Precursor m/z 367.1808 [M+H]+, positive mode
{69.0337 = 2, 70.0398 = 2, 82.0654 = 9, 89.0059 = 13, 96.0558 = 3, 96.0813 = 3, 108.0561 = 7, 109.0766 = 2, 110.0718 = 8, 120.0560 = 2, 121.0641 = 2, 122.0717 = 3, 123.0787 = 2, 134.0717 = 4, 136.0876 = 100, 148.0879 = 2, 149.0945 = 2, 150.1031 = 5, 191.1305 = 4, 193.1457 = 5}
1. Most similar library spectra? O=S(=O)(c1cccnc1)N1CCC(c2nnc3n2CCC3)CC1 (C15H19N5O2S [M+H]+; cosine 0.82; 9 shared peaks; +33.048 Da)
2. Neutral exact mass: 366.1726
3. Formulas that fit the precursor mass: C16H31ClN2O3S (-2.4 ppm), C17H26N4O3S (+2.6 ppm), C16H28ClFN2O4 (+3.7 ppm), C10H20F6N8 (+5.5 ppm), C21H28ClFO2 (-7.3 ppm); 62 CHNOPSFCl formulas within 10 ppm
4. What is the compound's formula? C17H26N4O3S
5. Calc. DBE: 7
6. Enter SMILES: C1CC(c2nncn2C2CC2)CCN1C(=O)C(C)(C)S(=O)(=O)C1CC1
7. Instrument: Bruker timsTOF Pro 2
8. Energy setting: 60 eV
9. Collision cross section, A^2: 180.7
